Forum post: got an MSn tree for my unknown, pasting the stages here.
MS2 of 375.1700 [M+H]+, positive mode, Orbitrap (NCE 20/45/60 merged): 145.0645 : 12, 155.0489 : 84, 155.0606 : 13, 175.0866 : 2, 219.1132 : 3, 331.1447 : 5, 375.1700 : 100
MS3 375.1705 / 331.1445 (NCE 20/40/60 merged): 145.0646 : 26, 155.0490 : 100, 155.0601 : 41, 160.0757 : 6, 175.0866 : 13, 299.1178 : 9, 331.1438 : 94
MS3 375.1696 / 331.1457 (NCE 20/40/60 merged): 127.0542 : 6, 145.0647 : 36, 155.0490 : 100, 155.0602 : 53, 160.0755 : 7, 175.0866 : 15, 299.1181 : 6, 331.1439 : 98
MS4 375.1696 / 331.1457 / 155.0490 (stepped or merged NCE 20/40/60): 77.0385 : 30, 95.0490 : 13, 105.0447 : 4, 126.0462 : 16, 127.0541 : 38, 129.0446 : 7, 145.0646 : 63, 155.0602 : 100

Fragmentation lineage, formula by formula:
C23H23N2O3+, minus C2H4O gives C21H19N2O2+, minus C10H12N2O gives C11H7O+
- MolecularFormula: C23H22N2O3
- Annotated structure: COc1cc(NC(=O)c2cccc3ccccc23)ccc1N1CCCCC1=O
